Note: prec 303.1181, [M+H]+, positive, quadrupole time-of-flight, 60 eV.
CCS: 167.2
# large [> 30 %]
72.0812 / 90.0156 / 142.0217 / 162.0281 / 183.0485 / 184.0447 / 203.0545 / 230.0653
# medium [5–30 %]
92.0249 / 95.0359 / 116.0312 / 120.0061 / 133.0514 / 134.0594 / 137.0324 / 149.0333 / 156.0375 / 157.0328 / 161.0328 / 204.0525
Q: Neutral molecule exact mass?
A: 302.1103
Q: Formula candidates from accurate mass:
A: C11H13F3N6O (+1.8 ppm), C11H24FO4PS (-2.9 ppm), C9H18F3N4O2P (-3.7 ppm), C9H18N8S2 (+4.1 ppm), C15H17F3O3 (-7.1 ppm); 48 CHNOPSFCl formulas within 10 ppm
Q: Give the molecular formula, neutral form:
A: C11H13F3N6O
Q: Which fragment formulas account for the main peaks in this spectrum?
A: 230.0653 C8H7F3N5+; 72.0812 C4H10N+
Q: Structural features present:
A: amide; pyrimidine; trifluoromethyl
Q: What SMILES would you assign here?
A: CC(Nc1cc(C(F)(F)F)nc2ncnn12)C(=O)N(C)C
Q: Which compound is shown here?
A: N,N-dimethyl-2-{[5-(trifluoromethyl)-[1,2,4]triazolo[1,5-a]pyrimidin-7-yl]amino}propanamide
